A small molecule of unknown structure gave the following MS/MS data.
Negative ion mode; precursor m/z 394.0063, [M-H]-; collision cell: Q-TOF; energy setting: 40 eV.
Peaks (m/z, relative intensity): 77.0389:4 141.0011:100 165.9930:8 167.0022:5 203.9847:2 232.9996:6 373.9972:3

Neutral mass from [M-H]-: 394.0063 + 1.0073 = 395.0136 Da.
206 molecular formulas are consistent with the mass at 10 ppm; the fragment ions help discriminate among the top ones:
C14H7F2N5O5S 0.0 ppm, 100%
C12H10FNO13 -0.1 ppm, 100%
C10H12F3NO10S +0.4 ppm, 100%
C12H9F4N5O2S2 +0.5 ppm, 100%
C16H11ClFN3O4S -1.8 ppm, 100%
Both C16H11ClFN3O4S and C12H10FNO13 account for the product ions equally. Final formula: C16H11ClFN3O4S (-1.8 ppm, RDBE 12).
Candidate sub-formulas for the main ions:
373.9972 C16H9ClN3O4S-, loss of hydrogen fluoride (FH)
141.0011 C6H5O2S-, loss of C10H5ClFN3O2
77.0389 C6H5-, loss of C10H5ClFN3O4S
Rough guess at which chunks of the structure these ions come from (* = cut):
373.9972 *c1ccc(C(=O)Oc2cc(N)n(S(=O)(=O)c3ccccc3)n2)c(Cl)c1
141.0011 *S(=O)(=O)c1ccccc1
77.0389 *c1ccccc1
Structure: Nc1cc(OC(=O)c2ccc(F)cc2Cl)nn1S(=O)(=O)c1ccccc1 (C16H11ClFN3O4S).
